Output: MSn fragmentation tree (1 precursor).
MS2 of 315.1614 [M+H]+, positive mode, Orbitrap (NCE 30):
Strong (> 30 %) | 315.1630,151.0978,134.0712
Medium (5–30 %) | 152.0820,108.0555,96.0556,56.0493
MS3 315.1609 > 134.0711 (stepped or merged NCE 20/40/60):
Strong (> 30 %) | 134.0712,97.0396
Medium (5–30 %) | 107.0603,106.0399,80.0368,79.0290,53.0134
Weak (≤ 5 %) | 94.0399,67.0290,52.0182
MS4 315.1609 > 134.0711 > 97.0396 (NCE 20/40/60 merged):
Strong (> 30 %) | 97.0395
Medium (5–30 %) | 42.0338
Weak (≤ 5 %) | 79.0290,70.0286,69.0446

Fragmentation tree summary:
C17H20FN4O+ -(C10H12FNO)-> C7H8N3+
FORMULA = C17H19FN4O
SMILES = n1cccnc1NC1CN(C(=O)CCc2ccc(C)c(F)c2)C1
